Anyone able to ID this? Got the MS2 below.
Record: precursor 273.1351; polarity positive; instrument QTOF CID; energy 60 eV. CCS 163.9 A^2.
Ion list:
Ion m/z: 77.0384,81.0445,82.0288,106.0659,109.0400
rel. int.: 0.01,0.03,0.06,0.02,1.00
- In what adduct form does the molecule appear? [M+H]+
- exact_mass_neutral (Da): 272.1273
- The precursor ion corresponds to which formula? C14H17N4O2+
- Label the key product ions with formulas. 109.0400 C5H5N2O+
- m/z 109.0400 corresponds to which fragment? C5H5N2O+
- Neutral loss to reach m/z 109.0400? C9H12N2O
- Assigned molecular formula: C14H16N4O2
- What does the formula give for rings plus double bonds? 9
- Detected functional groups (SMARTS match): amide; benzene ring; pyrazole
- Can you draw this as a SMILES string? CNC(=O)Cc1ccc(NC(=O)c2cnn(C)c2)cc1
- What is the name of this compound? 1-methyl-N-{4-[(methylcarbamoyl)methyl]phenyl}-1H-pyrazole-4-carboxamide
